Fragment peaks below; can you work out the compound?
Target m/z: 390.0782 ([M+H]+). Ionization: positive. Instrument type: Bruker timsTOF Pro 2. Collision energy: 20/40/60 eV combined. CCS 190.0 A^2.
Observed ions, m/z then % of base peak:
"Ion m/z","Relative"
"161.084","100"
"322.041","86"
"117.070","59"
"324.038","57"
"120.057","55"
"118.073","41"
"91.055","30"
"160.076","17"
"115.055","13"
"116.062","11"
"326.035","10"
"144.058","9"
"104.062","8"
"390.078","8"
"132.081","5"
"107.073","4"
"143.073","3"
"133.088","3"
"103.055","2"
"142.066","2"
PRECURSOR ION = C19H18Cl2N3O2+
DIAGNOSTIC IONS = 91.055 = benzyl/tropylium
FORMULA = C19H17Cl2N3O2
RDBE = 12
SMILES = O=C(COc1ccc(Cl)cc1Cl)NCc1ccc(Cn2cccn2)cc1
